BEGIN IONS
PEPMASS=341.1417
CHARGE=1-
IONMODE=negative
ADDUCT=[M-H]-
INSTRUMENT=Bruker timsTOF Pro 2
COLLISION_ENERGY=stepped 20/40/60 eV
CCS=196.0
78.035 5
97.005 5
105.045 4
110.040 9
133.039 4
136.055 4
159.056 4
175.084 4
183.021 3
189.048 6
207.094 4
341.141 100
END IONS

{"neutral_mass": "342.1492", "fragments": "207.094 C11H12FN2O-, 189.048 C10H6FN2O-, 159.056 C9H7N2O-, 136.055 C8H7FN-, 110.040 C6H5FN-, 105.045 C6H5N2-, 97.005 C3HN2O2-, 78.035 C5H4N-", "formula": "C18H19FN4O2", "rdbe": "11", "smiles": "O=C(NCc1ccncc1)NC1CCCN(c2cccc(F)c2)C1=O"}
